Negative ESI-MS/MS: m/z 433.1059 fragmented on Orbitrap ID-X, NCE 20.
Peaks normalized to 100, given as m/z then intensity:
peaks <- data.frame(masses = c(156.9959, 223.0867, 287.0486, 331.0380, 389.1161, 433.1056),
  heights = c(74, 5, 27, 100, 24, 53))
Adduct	[M-H]-
Formula	C20H22N2O7S
Class	Benzene and substituted derivatives / Benzoic acids and derivatives
Smiles	CC(C)(C)C(=O)Oc1ccc(S(=O)(=O)Nc2ccccc2C(=O)NCC(=O)O)cc1
Name	Sivelestat
